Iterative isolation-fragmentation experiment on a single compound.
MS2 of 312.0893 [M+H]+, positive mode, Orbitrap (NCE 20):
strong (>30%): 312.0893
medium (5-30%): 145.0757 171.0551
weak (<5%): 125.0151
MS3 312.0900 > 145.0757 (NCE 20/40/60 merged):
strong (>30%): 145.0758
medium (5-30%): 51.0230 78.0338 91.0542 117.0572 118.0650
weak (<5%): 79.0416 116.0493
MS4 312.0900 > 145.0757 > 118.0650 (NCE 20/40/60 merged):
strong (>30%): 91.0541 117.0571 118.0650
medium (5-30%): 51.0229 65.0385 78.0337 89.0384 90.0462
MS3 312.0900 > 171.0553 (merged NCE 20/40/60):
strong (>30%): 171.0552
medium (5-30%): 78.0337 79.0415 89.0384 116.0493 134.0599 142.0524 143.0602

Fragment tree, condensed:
C17H15ClN3O+ -(C8H6ClNO)-> C9H9N2+ -(CHN)-> C8H8N+
C17H15ClN3O+ -(C7H8ClN)-> C10H7N2O+
1. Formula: C17H14ClN3O
2. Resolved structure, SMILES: O=C(NCc1cccc(Cl)c1)c1cccn1-c1cccnc1
3. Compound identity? N-[(3-CHLOROPHENYL)METHYL]-1-(PYRIDIN-3-YL)-1H-PYRROLE-2-CARBOXAMIDE
